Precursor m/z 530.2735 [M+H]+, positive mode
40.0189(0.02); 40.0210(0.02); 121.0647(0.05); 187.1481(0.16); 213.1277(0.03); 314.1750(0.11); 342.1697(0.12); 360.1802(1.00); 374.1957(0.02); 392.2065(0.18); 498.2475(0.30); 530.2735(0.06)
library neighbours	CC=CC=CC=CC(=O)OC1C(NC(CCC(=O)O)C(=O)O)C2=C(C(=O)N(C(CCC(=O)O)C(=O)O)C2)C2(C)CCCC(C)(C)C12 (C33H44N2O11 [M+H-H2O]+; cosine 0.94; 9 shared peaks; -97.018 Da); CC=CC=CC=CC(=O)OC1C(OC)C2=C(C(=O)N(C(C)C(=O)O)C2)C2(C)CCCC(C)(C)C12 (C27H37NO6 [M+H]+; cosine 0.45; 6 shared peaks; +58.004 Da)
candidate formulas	C28H34F3N5O2 (-0.4 ppm), C19H40ClF4N5O5 (+1.5 ppm), C29H39NO8 (-2.5 ppm), C18H41ClF4N7O2P (-4.1 ppm); 107 CHNOPSFCl formulas within 5 ppm
formula	C29H39NO8
precursor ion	C29H40NO8+
fragments	498.2475 C28H36NO7+, 392.2065 C21H30NO6+, 360.1802 C20H26NO5+
smiles	CC=CC=CC=CC(=O)OC1C(OC)C2=C(C(=O)N(C(CCC(=O)O)C(=O)O)C2)C2(C)CCCC(C)(C)C12
instrument	Orbitrap ID-X
collision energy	NCE 15
